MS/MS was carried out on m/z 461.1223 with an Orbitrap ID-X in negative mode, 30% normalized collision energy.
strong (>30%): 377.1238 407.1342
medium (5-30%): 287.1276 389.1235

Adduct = [M+Cl]-
Neutral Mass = 426.1526
Precursor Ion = C20H26ClO10-
Fragments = 407.1342 C20H23O9-; 389.1235 C20H21O8-; 377.1238 C19H21O8-
Formula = C20H26O10
Rdbe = 8
Class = Lipids and lipid-like molecules > Prenol lipids
Np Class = Terpenoids > Triterpenoids
Groups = lactone; ketone; alcohol
Smiles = CC1=CC(=O)C(O)C2(C)C1CC1OC(=O)C(O)C3(O)C4(CO)OCC13C2C(O)C4O
Name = yadanziolide A
